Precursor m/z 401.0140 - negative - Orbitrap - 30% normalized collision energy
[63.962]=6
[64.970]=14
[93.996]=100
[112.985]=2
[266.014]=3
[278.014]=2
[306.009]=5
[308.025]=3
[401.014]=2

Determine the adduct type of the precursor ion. [M-H]-
Formula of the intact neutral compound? C16H16Cl2N2O4S
Product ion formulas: 93.996 CH4NO2S-, 64.970 HO2S-, 63.962 O2S-
Neutral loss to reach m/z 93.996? C15H11Cl2NO2
Give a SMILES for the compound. CNS(=O)(=O)c1cc(C(=O)N2CCc3c(Cl)cc(Cl)cc3C2)c(C)o1
Identified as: 4-(5,7-dichloro-1,2,3,4-tetrahydroisoquinoline-2-carbonyl)-N,5-dimethylfuran-2-sulfonamide
